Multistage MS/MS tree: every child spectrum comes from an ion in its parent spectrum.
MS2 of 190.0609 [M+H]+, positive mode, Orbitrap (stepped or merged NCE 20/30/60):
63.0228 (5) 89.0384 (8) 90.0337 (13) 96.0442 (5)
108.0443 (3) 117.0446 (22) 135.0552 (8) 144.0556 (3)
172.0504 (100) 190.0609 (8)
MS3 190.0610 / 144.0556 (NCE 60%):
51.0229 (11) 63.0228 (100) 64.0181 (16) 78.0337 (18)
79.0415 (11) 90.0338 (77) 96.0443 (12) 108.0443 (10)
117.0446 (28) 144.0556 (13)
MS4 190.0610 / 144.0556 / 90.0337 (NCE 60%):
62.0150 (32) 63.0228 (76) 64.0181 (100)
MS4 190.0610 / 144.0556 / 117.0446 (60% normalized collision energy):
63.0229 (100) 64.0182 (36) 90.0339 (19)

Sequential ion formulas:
C9H8N3O2+, minus CH2O2 gives C8H6N3+, minus C2H2N2 gives C6H4N+
C9H8N3O2+, minus CH2O2 gives C8H6N3+, minus CHN gives C7H5N2+
- What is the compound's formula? C9H7N3O2
- Predicted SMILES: c1ccc(C(=O)O)c(-n2cccn2)n1
